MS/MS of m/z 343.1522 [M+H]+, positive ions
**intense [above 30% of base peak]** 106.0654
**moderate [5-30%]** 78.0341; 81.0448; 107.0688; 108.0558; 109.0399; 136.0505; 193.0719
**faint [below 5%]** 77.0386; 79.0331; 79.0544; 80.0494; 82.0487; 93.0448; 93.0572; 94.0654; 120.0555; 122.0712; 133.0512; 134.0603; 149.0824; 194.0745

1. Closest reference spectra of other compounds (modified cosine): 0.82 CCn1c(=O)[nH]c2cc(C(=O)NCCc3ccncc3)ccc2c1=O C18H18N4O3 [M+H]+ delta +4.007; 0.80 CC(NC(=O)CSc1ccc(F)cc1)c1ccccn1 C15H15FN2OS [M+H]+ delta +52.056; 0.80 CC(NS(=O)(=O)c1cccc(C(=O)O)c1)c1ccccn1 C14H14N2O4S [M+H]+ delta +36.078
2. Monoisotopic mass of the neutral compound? 342.1440
3. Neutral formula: C16H18N6O3
4. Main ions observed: 193.0719 C8H9N4O2+, 106.0654 C7H8N+, 78.0341 C5H4N+
5. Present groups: amide, pyridine, imidazole, pyrimidine
6. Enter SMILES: Cn1c(=O)c2c(ncn2CC(=O)NCCc2ccccn2)n(C)c1=O
7. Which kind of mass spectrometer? Bruker timsTOF Pro 2
8. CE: 60 eV
9. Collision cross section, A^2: 176.3
